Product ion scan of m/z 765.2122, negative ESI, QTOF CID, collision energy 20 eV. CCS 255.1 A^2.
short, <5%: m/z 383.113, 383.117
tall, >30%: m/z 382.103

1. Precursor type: [2M-H]-
2. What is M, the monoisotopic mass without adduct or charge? 383.1093
3. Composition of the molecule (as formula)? C17H16F3N3O4
